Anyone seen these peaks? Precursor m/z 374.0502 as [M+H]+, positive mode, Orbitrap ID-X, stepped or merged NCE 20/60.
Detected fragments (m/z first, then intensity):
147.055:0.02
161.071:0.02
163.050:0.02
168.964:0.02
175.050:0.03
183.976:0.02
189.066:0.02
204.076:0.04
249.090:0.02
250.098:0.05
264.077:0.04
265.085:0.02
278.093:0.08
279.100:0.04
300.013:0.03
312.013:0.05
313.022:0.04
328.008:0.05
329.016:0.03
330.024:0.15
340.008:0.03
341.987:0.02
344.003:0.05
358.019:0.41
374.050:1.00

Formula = C17H16BrN3O2
Smiles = c1c(Br)cccc1N(C)c1ncnc2cc(OC)c(OC)cc12
Name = EBE-A22
